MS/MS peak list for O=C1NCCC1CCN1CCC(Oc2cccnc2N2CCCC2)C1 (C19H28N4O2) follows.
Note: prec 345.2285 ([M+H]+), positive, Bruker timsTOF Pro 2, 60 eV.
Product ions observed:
[112.0759 100] [69.0703 28] [123.0557 17] [165.1029 16] [141.1022 13] [81.0452 12] [163.0873 11] [96.0446 10] [84.0808 6] [82.0291 3]
